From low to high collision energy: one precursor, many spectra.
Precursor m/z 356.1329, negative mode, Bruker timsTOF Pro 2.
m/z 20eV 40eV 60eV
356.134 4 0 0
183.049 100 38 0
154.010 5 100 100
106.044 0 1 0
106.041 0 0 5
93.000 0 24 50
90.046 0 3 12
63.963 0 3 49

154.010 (C7H6O2S-) becomes the base peak at high energy, while 183.049 (C9H11O2S-) holds that role at low energy.
Q: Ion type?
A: [M-H]-
Q: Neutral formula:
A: C20H23NO3S
Q: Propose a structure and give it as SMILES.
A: CCS(=O)(=O)c1cccc(CC(=O)NCc2ccc(C3CC3)cc2)c1
